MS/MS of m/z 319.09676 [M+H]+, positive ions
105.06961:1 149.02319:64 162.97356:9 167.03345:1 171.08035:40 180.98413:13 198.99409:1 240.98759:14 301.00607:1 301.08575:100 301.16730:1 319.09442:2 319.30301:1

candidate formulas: C20H14O4 (+0.9 ppm), C13H20ClN2O3P (-1.6 ppm), C7H17Cl2FN8O (+2.6 ppm), C10H20F2N2O3S2 (+3.6 ppm); 35 CHNOPSFCl formulas within 5 ppm
formula: C20H14O4
fragments: 301.08575 C20H13O3+, 171.08035 C12H11O+, 149.02319 C8H5O3+
neutral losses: H2O (water) to 301.08575
smiles: c1c(C(=O)c2ccccc2C(=O)O)ccc(O)c1-c1ccccc1
name: Fendizoic acid
instrument: Orbitrap ID-X
collision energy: 15% (normalized)
